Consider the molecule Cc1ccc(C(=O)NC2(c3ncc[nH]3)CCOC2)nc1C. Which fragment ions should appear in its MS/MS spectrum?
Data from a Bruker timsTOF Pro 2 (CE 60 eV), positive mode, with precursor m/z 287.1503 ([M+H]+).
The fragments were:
{68.0500, 4}(C4H6N+) {69.0453, 7}(C3H5N2+) {77.0390, 38}(C6H5+) {78.0345, 7}(C5H4N+) {79.0545, 43} {80.0499, 3} {81.0452, 21}(C4H5N2+) {82.0525, 7}(C4H6N2+) {92.0496, 2}(C6H6N+) {93.0453, 11}(C5H5N2+) {95.0608, 12}(C5H7N2+) {106.0656, 100}(C7H8N+) {107.0626, 31}(C6H7N2+) {108.0682, 17}(C6H8N2+) {109.0400, 10}(C5H5N2O+) {109.0765, 40}(C6H9N2+) {119.0606, 9}(C7H7N2+) {137.0714, 13}(C7H9N2O+)
Collision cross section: 168.1
